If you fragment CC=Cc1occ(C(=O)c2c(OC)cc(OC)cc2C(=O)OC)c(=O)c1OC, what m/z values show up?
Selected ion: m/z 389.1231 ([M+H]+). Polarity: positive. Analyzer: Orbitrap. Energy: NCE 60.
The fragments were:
5-30%: 53.002 77.038 79.054 91.054 95.049 105.033 137.060 165.055 233.045 299.056 | 30-100%: 69.033 109.065
